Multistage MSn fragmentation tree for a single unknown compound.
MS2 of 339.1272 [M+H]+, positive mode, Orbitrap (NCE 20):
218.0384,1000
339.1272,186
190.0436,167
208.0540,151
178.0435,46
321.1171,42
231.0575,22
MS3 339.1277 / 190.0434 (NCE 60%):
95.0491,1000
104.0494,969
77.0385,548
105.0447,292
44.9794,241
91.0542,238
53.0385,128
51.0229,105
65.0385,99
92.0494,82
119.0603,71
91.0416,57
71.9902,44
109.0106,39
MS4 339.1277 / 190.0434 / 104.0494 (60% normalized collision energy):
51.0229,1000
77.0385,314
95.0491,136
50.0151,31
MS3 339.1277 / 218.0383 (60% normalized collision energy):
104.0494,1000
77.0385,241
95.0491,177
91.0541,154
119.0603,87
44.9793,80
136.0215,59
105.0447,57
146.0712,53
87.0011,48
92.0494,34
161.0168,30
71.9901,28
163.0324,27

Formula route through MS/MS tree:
C18H19N4OS+, minus C9H11NO gives C9H8N3S+, minus C2H2N2S gives C7H6N+
C18H19N4OS+, minus C8H11N gives C10H8N3OS+
1. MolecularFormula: C18H18N4OS
2. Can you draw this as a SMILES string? CCc1cccc(NC(=O)CSc2ncnn2-c2ccccc2)c1
